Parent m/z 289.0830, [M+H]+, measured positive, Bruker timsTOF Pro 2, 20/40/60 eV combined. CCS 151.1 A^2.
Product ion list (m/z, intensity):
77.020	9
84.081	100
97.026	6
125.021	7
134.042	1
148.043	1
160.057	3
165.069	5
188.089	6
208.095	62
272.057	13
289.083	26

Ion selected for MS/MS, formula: C9H16F3N2O3S+. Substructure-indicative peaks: 84.081 = tetrahydropyridinium (piperidine type). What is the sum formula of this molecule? C9H15F3N2O3S. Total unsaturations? 2. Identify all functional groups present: amide, sulfonamide, piperidine, trifluoromethyl. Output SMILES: NS(=O)(=O)C1CCCN(C(=O)CCC(F)(F)F)C1.
